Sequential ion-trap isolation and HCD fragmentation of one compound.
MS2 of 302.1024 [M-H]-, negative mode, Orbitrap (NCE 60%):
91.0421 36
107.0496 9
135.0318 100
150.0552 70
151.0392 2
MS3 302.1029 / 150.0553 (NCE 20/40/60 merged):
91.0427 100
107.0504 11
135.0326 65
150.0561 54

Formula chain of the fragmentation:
C16H16NO5-, minus C8H8O3 gives C8H8NO2-
Anyone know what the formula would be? C16H17NO5. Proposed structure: COC(=O)c1ccc(NC(=O)C2CC=CCC2C(=O)O)cc1.
